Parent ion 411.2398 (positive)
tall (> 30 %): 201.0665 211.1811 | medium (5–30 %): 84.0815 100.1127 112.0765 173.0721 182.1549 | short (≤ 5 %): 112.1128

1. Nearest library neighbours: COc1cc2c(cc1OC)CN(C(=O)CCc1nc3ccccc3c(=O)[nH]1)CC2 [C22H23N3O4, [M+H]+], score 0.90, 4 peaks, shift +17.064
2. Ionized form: [M+H]+
3. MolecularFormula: C23H30N4O3
4. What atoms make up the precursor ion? C23H31N4O3+
5. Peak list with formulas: 211.1811 C12H23N2O+, 201.0665 C11H9N2O2+, 173.0721 C10H9N2O+
6. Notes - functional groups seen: amide; benzene ring; piperidine; pyrimidine
7. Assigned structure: c1(=O)[nH]c(CCC(=O)N2CCC(C(=O)N3CCCCCC3)CC2)nc2ccccc12
8. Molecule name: 2-{3-[4-(azepane-1-carbonyl)piperidin-1-yl]-3-oxopropyl}-3,4-dihydroquinazolin-4-one
9. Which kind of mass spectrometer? Bruker timsTOF Pro 2
10. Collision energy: 40 eV
11. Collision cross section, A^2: 197.0
